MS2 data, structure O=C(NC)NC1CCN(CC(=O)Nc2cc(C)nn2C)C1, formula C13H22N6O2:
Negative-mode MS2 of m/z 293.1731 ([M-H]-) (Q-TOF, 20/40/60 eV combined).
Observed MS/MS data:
strong (>30%): 236.152
medium (5-30%): 95.049 110.073 293.174
weak (<5%): 108.057
CCS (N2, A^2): 170.6
